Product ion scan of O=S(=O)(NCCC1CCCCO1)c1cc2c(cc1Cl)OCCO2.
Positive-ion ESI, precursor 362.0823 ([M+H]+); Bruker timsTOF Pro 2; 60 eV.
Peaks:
77.0398; 5%
95.0858; 3%
112.9797; 34%
138.9948; 5%
140.9745; 100%
157.0057; 3%
169.0059; 83%
185.0006; 16%
CCS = 177.5
